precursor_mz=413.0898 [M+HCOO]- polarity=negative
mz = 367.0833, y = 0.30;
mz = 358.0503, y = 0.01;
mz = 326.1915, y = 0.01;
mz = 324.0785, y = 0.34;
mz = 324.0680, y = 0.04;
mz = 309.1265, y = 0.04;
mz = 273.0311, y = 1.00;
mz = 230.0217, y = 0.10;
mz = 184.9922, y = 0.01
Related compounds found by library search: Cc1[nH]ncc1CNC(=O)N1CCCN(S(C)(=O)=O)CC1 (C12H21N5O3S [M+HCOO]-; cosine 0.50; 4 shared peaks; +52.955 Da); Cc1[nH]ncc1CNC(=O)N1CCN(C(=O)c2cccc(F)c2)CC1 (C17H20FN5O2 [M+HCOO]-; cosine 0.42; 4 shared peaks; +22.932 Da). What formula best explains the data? C15H18Cl2N6O. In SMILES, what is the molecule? Cc1n[nH]cc1CNC(=O)N1CCN(c2ncc(Cl)cc2Cl)CC1. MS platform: Bruker timsTOF Pro 2. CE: 20 eV. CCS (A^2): 269.7.
